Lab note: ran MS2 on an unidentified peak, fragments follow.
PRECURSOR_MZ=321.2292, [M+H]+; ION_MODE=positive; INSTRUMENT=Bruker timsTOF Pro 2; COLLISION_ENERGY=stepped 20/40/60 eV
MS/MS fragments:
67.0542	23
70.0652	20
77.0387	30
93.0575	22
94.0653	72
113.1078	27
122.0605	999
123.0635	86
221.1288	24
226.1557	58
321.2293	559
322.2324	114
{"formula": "C17H28N4O2", "smiles": "Cc1ccn(C)c1C(=O)N1CCOC(CN2CCN(C)CC2)C1"}
